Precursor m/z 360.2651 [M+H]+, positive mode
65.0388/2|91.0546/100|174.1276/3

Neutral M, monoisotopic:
359.2573
Formula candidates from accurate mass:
C14H33N9S (-0.4 ppm), C21H33N3O2 (+1.5 ppm), C14H30FN9O (+5.8 ppm), C19H32F3N3 (+8.3 ppm), C17H29N9 (+9.0 ppm); 15 CHNOPSFCl formulas within 10 ppm
Assigned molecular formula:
C21H33N3O2
Which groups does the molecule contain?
amide; tertiary amine; benzene ring; piperidine
Best-matching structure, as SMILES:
CN(C(=O)CCNC(=O)C(C)(C)C)C1CCN(Cc2ccccc2)CC1
MS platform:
Bruker timsTOF Pro 2
Which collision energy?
60 eV
Collision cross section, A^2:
185.6
